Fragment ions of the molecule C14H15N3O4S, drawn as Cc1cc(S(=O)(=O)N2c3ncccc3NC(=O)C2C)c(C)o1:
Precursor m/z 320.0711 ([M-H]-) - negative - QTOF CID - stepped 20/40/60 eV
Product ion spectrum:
[160.052:100 <C8H6N3O->,159.012:73 <C6H7O3S->,95.050:47 <C6H7O->,132.057:22 <C7H6N3->,320.072:12 <C14H14N3O4S->,93.035:4 <C6H5O->,131.049:3]
CCS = 165.8
